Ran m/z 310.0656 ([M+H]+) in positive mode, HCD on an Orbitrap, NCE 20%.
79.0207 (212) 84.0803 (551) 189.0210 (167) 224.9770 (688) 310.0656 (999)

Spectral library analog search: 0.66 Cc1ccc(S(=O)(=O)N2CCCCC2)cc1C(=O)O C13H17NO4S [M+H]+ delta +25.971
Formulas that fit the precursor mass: C15H16ClNO2S (-2.3 ppm), C9H16F4NO2PS (+2.5 ppm), C12H11N3O7 (-4.5 ppm), C6H15ClF2N5O3P (+4.6 ppm); 34 CHNOPSFCl formulas within 5 ppm
Which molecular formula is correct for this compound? C15H16ClNO2S
Major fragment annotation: 224.9770 C10H6ClO2S+, 84.0803 C5H10N+
Diagnostic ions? 84.0803 = tetrahydropyridinium (piperidine type)
Proposed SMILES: O=S(=O)(c1ccc(Cl)c2ccccc12)N1CCCCC1
